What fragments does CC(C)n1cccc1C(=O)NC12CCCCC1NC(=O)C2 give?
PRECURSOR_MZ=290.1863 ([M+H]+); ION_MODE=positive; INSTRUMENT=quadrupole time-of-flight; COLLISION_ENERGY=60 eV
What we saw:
67.055 : 11 = C5H7+
68.051 : 7 = C4H6N+
77.040 : 62 = C6H5+
79.055 : 25 = C6H7+
91.055 : 46 = C7H7+
93.071 : 48 = C7H9+
94.029 : 62 = C5H4NO+
95.086 : 47 = C7H11+
96.045 : 9 = C5H6NO+
96.081 : 7 = C6H10N+
103.055 : 33 = C8H7+
110.061 : 4 = C6H8NO+
110.097 : 6 = C7H12N+
120.081 : 8 = C8H10N+
121.066 : 68 = C8H9O+
138.092 : 100 = C8H12NO+
Collision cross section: 172.5
